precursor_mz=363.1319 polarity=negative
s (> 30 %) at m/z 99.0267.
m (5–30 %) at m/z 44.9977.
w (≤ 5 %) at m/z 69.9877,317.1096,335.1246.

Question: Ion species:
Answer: [M-H]-
Question: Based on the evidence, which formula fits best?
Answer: C17H24N4OS2
Question: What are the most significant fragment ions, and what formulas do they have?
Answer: 99.0267 C5H7S-
Question: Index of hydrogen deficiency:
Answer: 8
Question: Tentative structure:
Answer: C(CNC(=O)c1snnc1CCC)N1CCC(c2cccs2)CC1
Question: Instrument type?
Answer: Orbitrap ID-X
Question: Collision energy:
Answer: 20% (normalized)
